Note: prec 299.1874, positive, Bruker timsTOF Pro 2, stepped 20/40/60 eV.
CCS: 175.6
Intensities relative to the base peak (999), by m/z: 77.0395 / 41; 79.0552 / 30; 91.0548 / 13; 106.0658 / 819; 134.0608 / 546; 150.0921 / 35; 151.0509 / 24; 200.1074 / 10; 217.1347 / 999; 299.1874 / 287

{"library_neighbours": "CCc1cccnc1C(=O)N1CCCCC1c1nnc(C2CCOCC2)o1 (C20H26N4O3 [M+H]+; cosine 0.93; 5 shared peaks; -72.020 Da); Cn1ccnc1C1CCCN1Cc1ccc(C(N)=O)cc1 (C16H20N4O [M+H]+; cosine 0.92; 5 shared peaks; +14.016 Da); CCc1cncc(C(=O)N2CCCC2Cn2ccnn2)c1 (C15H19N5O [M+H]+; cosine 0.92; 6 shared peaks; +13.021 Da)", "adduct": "[M+H]+", "formula": "C17H22N4O", "fragments": "217.1347 C13H17N2O+; 134.0608 C8H8NO+; 106.0658 C7H8N+; 79.0552 C6H7+; 77.0395 C6H5+", "smiles": "Cc1cnn(C2CCCN(Cc3ccc(C(N)=O)cc3)C2)c1"}
